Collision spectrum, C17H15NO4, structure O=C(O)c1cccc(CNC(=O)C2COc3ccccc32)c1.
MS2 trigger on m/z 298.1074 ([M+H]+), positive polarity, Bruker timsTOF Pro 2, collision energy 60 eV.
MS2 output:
**strong [30-100%]** 77.039 [C6H5+],91.055 [C7H7+],107.050 [C7H7O+],135.045 [C8H7O2+],165.071
**medium [5-30%]** 79.055 [C6H7+],89.039 [C7H5+],178.078
